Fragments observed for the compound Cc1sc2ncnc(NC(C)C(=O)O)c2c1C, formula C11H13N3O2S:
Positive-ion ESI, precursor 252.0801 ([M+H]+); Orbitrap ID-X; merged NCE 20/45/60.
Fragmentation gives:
strong (>30%): 252.0798 206.0744 179.0636
medium (5-30%): 181.0428 163.0323 138.0371 44.0494
weak (<5%): 180.0589 165.0479 164.0401 153.0479 152.0400
